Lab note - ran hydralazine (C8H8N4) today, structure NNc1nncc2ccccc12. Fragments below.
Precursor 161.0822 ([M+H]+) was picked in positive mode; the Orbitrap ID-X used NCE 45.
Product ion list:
0-5%: 161.0821 [C8H9N4+] 116.0493 132.0679
5-30%: 117.0571 145.0633 [C8H7N3+]
30-100%: 89.0383
